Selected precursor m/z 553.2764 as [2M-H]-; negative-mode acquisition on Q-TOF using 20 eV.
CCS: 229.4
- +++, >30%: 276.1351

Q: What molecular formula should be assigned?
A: C14H19N3O3
